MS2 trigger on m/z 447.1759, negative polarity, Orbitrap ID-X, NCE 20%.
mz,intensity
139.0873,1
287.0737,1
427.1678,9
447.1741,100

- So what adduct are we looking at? [M-H]-
- Neutral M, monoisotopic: 448.1835
- Formulas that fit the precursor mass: C15H25FN8O7 (+0.3 ppm), C26H26ClFN4 (+0.4 ppm), C21H23F3N6O2 (-0.6 ppm), C18H29F5N2O3S (+2.8 ppm); 104 CHNOPSFCl formulas within 5 ppm
- What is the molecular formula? C21H23F3N6O2
- What's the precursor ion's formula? C21H22F3N6O2-
- Identify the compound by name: Tanzisertib
- Putative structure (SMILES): OC1CCC(Nc2ncc3nc(Nc4c(F)cc(F)cc4F)n(C4CCOC4)c3n2)CC1
